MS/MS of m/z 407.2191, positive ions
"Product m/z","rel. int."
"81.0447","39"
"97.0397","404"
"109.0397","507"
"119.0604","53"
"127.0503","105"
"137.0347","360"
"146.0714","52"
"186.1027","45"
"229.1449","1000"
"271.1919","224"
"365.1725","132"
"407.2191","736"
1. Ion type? [M+H]+
2. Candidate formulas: C22H26N6O2 (+0.2 ppm), C14H27F5N6O2 (+0.6 ppm), C19H32F6S (-2.6 ppm), C13H32ClFN6O5 (+2.8 ppm), C13H33Cl2FN8O (-5.0 ppm); 46 CHNOPSFCl formulas within 5 ppm
3. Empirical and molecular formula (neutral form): C22H26N6O2
4. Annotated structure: CC(C)n1c(N2CC3CN(C(=O)Cn4ncccc4=O)CC3C2)nc2ccccc21
5. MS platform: Orbitrap ID-X, MSn scans merged into one pseudo-MS2
6. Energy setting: NCE 20/40/45/60 merged
